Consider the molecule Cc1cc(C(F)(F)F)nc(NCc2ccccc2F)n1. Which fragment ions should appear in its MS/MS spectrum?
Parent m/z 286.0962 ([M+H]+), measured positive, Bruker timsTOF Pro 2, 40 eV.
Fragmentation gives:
strong (>30%): 109.0450 [C7H6F+]
medium (5-30%): 83.0288 190.0593 [C7H7F3N3+]
CCS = 157.0
